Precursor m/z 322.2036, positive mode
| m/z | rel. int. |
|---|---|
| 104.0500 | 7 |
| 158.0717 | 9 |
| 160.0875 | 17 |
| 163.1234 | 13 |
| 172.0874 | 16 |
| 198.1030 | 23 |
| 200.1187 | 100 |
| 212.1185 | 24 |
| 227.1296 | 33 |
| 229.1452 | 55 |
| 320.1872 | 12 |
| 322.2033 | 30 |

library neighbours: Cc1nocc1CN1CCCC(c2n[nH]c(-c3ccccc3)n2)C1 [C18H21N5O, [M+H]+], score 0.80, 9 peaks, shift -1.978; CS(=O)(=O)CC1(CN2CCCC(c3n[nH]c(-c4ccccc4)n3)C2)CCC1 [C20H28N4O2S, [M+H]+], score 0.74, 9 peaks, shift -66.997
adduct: [M+H]+
candidate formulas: C18H28ClN3 (-2.7 ppm), C19H23N5 (+3.0 ppm), C11H24F5N5 (+3.5 ppm), C15H28FNO5 (+3.6 ppm), C16H27N5S (-7.5 ppm); 16 CHNOPSFCl formulas within 10 ppm
formula: C19H23N5
fragments: 229.1452 C13H17N4+; 227.1296 C13H15N4+; 200.1187 C12H14N3+
smiles: N#CC1CCC(N2CCCC(c3n[nH]c(-c4ccccc4)n3)C2)C1
instrument: Bruker timsTOF Pro 2
collision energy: 40 eV
